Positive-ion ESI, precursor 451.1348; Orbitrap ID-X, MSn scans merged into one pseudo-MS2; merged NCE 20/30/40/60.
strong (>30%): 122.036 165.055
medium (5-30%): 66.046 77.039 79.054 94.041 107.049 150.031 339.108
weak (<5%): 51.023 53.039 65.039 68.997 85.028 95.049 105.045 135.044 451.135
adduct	[M+H]+
formula	C20H22N2O10
precursor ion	C20H23N2O10+
fragments	165.055 C9H9O3+; 122.036 C7H6O2+; 94.041 C6H6O+
smiles	COc1cc(O)cc(C)c1C(=O)OC1C(CO)OC(n2ccc(=O)[nH]c2=O)C1OC(C)=O
name	kipukasin B
